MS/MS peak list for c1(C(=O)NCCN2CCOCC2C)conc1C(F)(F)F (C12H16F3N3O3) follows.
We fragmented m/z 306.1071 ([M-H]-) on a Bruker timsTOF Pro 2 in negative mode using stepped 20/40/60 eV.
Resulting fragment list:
strong (>30%): 167.119 211.109
medium (5-30%): 136.002
Ion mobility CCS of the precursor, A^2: 174.5
